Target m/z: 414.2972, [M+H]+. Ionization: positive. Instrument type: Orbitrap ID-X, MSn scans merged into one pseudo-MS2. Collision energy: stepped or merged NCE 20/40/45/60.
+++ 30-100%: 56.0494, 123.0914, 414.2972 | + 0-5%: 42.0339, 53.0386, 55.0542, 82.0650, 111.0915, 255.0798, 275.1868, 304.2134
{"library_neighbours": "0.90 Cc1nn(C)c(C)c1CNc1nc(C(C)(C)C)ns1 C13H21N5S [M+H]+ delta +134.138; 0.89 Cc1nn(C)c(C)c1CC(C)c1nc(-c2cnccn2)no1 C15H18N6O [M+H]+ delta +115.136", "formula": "C22H35N7O", "fragments": "275.1868 C15H23N4O+; 123.0914 C7H11N2+; 111.0915 C6H11N2+; 56.0494 C3H6N+; 42.0339 C2H4N+", "rdbe": "9", "smiles": "CCCNc1cc(N2CCC(CCC(=O)NCc3c(C)nn(C)c3C)CC2)ncn1"}
